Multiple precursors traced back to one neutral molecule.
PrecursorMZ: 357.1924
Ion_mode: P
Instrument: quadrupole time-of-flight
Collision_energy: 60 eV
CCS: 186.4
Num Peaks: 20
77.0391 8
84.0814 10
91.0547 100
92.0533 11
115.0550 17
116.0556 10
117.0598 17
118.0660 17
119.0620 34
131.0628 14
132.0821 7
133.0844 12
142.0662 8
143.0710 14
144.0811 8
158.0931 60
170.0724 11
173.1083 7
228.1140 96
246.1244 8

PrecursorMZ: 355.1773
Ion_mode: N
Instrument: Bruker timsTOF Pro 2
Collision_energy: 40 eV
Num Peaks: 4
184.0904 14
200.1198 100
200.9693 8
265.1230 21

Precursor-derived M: 356.1851 from 357.1924 as [M+H]+; 356.1846 from 355.1773 as [M-H]-.
Q: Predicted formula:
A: C19H24N4O3
Q: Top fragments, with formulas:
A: from the [M+H]+ precursor, 228.1140 C13H14N3O+, 170.0724 C10H8N3+, 91.0547 C7H7+, 84.0814 C5H10N+, 77.0391 C6H5+
Q: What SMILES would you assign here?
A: Cc1nc(C(=O)N2CCCCC2C(=O)O)nn1-c1ccccc1C(C)C
